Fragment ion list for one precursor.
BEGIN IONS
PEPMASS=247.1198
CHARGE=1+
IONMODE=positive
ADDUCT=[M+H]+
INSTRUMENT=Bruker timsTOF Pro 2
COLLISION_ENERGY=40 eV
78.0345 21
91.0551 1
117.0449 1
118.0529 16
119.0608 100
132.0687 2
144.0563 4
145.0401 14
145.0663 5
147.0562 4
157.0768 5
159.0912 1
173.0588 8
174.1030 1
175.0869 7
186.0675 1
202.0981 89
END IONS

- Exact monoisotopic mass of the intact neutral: 246.1117
- State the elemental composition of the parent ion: C12H15N4O2+
- Major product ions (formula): 202.0981 C11H12N3O+, 145.0401 C8H5N2O+, 119.0608 C7H7N2+, 118.0529 C7H6N2+, 78.0345 C5H4N+
- State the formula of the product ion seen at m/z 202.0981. C11H12N3O+
- Parent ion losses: CH3NO (formamide (or NH3 + CO)) to 202.0981
- Elemental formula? C12H14N4O2
- Notes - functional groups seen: amide, pyridine, imidazole
- Structure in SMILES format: CCC(NC(=O)c1cnc2ccccn12)C(N)=O
- Chemical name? (2R)-2-({imidazo[1,2-a]pyridin-3-yl}formamido)butanamide
